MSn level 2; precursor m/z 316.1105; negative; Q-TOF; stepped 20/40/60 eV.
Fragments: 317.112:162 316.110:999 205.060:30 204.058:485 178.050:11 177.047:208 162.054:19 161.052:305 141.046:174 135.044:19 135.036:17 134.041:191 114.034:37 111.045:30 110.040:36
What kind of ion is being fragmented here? [M-H]-. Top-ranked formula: C16H16FN3O3. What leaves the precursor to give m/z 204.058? C6H8O2. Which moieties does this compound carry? carboxylic acid; amide; benzene ring; pyrazole; aryl fluoride. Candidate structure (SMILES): O=C(O)CC(NC(=O)c1cnn(-c2ccccc2F)c1)C1CC1. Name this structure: 3-cyclopropyl-3-{[1-(2-fluorophenyl)-1H-pyrazol-4-yl]formamido}propanoic acid.
